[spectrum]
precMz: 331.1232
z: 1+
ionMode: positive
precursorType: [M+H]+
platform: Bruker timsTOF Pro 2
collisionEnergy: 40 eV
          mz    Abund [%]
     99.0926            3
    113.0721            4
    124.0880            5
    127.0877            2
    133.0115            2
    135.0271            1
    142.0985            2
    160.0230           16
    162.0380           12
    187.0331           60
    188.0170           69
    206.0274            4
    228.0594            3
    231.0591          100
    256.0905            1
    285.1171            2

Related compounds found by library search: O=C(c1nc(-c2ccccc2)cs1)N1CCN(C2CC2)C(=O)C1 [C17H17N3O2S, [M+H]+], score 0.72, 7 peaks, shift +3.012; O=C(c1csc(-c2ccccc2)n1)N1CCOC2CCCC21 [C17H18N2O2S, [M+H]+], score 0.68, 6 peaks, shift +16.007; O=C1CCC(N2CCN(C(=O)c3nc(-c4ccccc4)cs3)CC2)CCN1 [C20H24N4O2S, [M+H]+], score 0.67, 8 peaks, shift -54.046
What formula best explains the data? C16H18N4O2S
Canonical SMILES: O=C1CN(CCNC(=O)c2nc(-c3ccccc3)cs2)CCN1
